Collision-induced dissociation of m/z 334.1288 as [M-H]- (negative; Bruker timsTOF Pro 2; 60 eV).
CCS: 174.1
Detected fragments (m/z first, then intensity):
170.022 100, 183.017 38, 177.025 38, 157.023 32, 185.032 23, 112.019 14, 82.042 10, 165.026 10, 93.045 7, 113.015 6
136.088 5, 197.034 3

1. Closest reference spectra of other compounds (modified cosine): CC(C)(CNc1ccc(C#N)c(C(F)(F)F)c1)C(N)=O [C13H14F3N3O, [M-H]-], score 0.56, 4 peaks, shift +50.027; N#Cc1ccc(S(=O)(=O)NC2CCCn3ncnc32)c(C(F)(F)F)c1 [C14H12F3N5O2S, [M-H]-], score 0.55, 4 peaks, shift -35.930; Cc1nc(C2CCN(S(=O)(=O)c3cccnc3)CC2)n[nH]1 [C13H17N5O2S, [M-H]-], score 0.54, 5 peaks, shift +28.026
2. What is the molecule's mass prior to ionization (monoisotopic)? 335.1358
3. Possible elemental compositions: C16H16F3N5 (+0.9 ppm), C13H20F3N5S (-9.2 ppm), C15H18FN5O3 (-9.8 ppm); 51 CHNOPSFCl formulas within 10 ppm
4. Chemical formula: C16H16F3N5
5. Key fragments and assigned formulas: 185.032 C8H4F3N2-, 183.017 C8H2F3N2-, 177.025 C9H3F2N2-, 170.022 C8H3F3N-, 112.019 C8H2N-
6. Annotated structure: N#Cc1cc(C(F)(F)F)ccc1NCc1nnc2n1CCCCC2
